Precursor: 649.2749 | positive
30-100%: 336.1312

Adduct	[2M+Na]+
Formula	C17H19N3O3
Fragments	336.1312 C17H19N3NaO3+
Instrument	Bruker timsTOF Pro 2
Collision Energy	40 eV
Ccs	228.6
